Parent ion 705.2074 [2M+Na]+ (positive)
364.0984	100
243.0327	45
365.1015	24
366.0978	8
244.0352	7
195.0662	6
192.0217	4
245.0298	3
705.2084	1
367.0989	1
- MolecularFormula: C19H19NO3S
- Which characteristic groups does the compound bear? methoxy, benzene ring
- In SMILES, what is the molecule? COc1cccc(CS(=O)Cc2nc(-c3ccccc3)oc2C)c1
- Chemical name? 4-{[(3-methoxyphenyl)methanesulfinyl]methyl}-5-methyl-2-phenyl-1,3-oxazole
- Instrument: Bruker timsTOF Pro 2
- Energy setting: stepped 20/40/60 eV
- Collision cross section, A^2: 256.9
